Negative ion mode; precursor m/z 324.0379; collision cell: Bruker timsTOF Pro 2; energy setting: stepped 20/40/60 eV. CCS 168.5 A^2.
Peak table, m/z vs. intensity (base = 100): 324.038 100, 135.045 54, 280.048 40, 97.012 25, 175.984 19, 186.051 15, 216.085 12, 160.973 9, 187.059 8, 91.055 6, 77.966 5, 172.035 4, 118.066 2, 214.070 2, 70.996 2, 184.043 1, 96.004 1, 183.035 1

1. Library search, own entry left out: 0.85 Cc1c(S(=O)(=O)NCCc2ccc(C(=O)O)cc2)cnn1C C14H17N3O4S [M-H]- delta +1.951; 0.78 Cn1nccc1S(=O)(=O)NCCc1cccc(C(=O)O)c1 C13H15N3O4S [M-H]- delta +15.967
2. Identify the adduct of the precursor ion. [M-H]-
3. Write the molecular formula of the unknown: C14H15NO4S2
4. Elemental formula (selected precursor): C14H14NO4S2-
5. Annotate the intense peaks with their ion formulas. 280.048 C13H14NO2S2-; 135.045 C8H7O2-; 97.012 C5H5S-
6. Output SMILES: Cc1ccsc1S(=O)(=O)NCCc1ccc(C(=O)O)cc1
